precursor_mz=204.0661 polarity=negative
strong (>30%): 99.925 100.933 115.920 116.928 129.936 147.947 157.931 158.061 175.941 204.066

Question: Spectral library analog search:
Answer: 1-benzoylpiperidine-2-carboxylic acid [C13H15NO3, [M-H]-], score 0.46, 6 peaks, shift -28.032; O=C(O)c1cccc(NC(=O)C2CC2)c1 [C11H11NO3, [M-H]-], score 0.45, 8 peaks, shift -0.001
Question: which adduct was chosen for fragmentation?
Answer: [M-H]-
Question: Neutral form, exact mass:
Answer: 205.0739
Question: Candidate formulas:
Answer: C9H13F2NS (-1.5 ppm), C6H12ClN5O (+1.7 ppm), C11H11NO3 (-2.5 ppm), C6H11F4NO2 (+3.8 ppm); 5 CHNOPSFCl formulas within 5 ppm
Question: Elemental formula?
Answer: C11H11NO3
Question: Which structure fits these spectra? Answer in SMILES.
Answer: [nH]1cc(CC(O)C(=O)O)c2ccccc12
Question: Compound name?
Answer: indole-3-lactic acid
Question: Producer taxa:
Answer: Solanum lycopersicum
Question: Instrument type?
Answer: Orbitrap ID-X
Question: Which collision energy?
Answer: 20% (normalized)
